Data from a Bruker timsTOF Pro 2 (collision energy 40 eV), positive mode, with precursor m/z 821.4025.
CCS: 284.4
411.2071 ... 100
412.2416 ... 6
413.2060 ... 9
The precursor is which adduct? [2M+H]+
Neutral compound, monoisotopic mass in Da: 410.1988
What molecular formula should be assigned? C19H30N4O4S
What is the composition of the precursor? C38H61N8O8S2+
